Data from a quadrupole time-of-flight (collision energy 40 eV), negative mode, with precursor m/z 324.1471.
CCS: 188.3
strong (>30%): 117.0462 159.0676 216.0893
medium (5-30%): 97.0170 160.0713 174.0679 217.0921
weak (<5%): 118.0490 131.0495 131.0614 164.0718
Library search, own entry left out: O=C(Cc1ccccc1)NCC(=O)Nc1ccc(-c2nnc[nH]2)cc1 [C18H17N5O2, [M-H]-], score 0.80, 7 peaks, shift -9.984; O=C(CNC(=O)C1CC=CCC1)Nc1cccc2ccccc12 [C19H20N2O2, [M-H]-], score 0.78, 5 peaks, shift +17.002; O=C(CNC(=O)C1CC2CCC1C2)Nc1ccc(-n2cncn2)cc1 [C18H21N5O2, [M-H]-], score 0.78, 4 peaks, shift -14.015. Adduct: [M-H]-. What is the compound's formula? C17H19N5O2. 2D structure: O=C(CC1C=CCC1)NCC(=O)Nc1ccc(-n2cncn2)cc1.
